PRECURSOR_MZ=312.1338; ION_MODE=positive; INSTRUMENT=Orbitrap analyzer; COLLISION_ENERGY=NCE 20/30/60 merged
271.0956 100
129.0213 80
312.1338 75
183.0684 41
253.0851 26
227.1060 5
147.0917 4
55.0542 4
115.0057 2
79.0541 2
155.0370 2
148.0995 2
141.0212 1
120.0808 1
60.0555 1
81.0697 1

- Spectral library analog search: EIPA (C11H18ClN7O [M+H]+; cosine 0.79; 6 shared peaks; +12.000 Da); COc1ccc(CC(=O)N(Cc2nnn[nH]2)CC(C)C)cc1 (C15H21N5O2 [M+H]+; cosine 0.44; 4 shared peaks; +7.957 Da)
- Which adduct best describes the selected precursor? [M+H]+
- Based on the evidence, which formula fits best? C12H18ClN7O
- What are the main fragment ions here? 271.0956 C9H14ClN7O+, 253.0851 C11H14ClN4O+, 227.1060 C10H16ClN4+, 55.0542 C4H7+
- double_bond_equivalents: 7
- What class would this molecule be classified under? Organoheterocyclic compounds > Diazines > Pyrazines
- Name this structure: n,n-hexamethyleneamiloride
- Translate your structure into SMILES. NC(N)=NC(=O)c1nc(Cl)c(N2CCCCCC2)nc1N
